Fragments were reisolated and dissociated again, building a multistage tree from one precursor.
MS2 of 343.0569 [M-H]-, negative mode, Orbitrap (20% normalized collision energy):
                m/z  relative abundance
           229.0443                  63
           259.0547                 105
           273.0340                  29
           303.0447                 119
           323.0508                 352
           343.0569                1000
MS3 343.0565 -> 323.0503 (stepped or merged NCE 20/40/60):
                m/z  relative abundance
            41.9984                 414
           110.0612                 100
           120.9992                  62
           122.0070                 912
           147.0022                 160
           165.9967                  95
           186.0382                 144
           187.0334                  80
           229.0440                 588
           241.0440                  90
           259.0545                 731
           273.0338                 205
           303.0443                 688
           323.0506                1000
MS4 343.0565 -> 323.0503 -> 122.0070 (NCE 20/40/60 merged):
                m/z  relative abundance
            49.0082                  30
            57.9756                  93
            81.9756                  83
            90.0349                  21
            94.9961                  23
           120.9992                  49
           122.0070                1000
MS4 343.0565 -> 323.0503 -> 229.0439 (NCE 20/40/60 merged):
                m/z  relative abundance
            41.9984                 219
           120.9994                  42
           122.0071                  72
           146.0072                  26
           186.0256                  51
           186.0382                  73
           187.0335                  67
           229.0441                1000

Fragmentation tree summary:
C14H13F2N2O4S- -(FH)-> C14H12FN2O4S- -(C8H8FNO4)-> C6H4NS-
C14H13F2N2O4S- -(FH)-> C14H12FN2O4S- -(C2H3FO3)-> C12H9N2OS-
{"formula": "C14H14F2N2O4S", "smiles": "O=C(NC1CCOCCC1(F)F)c1cc2sc(C(=O)O)cc2[nH]1"}
